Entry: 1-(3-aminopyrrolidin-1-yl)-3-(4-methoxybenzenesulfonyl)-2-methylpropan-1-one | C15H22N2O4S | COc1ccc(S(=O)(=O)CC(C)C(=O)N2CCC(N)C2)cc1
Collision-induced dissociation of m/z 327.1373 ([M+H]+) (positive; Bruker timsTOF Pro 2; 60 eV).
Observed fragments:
LARGE | 155.0168 [C7H7O2S+]
MEDIUM | 138.0140 [C7H6OS+], 127.0220 [C6H7OS+], 123.0450, 111.9983 [C5H4OS+], 107.0498 [C7H7O+], 92.0266 [C6H4O+], 77.0394 [C6H5+]
